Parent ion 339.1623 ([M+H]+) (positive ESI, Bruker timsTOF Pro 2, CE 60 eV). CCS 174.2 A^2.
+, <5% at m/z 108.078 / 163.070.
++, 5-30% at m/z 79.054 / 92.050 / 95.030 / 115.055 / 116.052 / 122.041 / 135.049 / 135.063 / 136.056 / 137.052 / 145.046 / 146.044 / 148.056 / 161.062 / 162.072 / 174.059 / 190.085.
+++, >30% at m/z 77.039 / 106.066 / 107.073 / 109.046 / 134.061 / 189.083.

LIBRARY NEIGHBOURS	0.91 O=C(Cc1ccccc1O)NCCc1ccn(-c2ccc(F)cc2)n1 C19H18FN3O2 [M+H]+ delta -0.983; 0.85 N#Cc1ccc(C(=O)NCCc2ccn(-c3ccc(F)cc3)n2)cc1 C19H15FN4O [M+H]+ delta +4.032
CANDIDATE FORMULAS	C16H28F2OS2 (+0.2 ppm), C19H19FN4O (+2.2 ppm), C15H27FO5S (-3.8 ppm), C11H23F5N4S (-3.9 ppm), C20H28Cl2 (-5.3 ppm); 48 CHNOPSFCl formulas within 10 ppm
FORMULA	C19H19FN4O
RDBE	12
GROUPS	amide, benzene ring, pyridine, pyrazole, aryl fluoride
SMILES	Cc1ccc(CC(=O)NCCc2ccn(-c3ccc(F)cc3)n2)cn1
NAME	N-{2-[1-(4-fluorophenyl)-1H-pyrazol-3-yl]ethyl}-2-(6-methylpyridin-3-yl)acetamide
